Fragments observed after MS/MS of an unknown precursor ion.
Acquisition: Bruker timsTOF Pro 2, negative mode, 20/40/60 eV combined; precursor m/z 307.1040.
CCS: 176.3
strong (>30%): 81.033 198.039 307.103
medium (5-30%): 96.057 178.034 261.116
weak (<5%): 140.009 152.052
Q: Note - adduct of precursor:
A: [M-H]-
Q: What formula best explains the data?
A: C14H17FN4OS
Q: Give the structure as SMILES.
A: CSCc1cc(C(=O)NCCc2nncn2C)ccc1F
